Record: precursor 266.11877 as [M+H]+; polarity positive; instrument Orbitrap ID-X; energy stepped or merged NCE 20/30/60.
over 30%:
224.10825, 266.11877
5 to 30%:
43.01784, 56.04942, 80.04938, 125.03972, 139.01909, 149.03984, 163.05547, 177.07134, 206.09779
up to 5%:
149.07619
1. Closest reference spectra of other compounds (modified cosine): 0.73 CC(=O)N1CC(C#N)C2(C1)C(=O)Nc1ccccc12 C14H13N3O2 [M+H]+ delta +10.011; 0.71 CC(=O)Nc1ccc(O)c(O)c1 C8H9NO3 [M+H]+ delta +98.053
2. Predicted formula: C14H16FNO3
3. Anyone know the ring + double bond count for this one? 7
4. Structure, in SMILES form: c1cc(F)cc(C(=O)C2CCN(C(C)=O)CC2)c1O
